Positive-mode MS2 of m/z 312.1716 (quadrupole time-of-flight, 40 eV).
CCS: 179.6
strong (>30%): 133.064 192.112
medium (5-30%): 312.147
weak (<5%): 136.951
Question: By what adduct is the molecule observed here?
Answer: [M+H-H2O]+
Question: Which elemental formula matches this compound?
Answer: C18H23N3O3
Question: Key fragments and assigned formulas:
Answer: 192.112 C10H14N3O+, 133.064 C9H9O+
Question: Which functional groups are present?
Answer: methoxy; benzene ring; pyridine; morpholine
Question: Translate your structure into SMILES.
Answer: COc1cccc(CNc2ccc(N3CCOCC3)cn2)c1OC
Question: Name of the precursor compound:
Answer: N-[(2,3-dimethoxyphenyl)methyl]-5-(morpholin-4-yl)pyridin-2-amine
